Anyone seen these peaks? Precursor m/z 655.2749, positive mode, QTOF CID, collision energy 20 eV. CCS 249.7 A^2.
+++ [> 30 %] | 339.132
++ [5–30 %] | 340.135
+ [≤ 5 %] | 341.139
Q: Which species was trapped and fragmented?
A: [2M+Na]+
Q: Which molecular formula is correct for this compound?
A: C17H20N2O4
